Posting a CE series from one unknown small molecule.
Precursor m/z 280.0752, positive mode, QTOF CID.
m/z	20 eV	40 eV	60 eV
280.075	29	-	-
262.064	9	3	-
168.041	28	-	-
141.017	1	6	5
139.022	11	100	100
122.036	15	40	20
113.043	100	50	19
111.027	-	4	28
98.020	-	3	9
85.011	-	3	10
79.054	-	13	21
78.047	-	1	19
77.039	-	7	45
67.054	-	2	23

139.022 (C7H7OS+) becomes the base peak at high energy, while 113.043 (C6H9S+) holds that role at low energy.
{"adduct": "[M+H]+", "fragments": "168.041 C6H6N3O3+, 139.022 C7H7OS+, 122.036 C5H4N3O+, 113.043 C6H9S+, 111.027 C6H7S+", "formula": "C12H13N3O3S", "smiles": "c1cn(CC(=O)O)nc1NC(=O)c1sc(C)cc1C"}
